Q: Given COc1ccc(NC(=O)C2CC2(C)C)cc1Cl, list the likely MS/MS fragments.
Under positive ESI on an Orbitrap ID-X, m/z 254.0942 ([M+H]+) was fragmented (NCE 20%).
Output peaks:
| m/z | rel. int. | ion |
|---|---|---|
| 71.0855 | 5 | C5H11+ |
| 97.0647 | 37 | C6H9O+ |
| 122.0600 | 5 | C7H8NO+ |
| 123.0678 | 5 | C7H9NO+ |
| 156.0210 | 5 | C7H7ClNO+ |
| 158.0367 | 18 | C7H9ClNO+ |
| 254.0942 | 100 | C13H17ClNO2+ |
